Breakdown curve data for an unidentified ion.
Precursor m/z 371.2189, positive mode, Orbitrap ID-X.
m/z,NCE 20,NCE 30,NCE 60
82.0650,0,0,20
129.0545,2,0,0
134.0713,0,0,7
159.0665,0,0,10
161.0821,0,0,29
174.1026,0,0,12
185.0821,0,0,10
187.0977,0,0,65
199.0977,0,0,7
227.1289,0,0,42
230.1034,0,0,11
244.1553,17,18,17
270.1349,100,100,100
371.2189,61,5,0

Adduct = [M+H]+
Fragments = 270.1349 C14H16N5O+; 244.1553 C13H18N5+; 230.1034 C11H12N5O+; 227.1289 C13H15N4+; 187.0977 C10H11N4+; 185.0821 C10H9N4+; 161.0821 C8H9N4+; 159.0665 C8H7N4+
Formula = C19H26N6O2
Smiles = C1COCCC1NC(=O)N1CCC(c2nnc3ccc(C4CC4)nn23)CC1
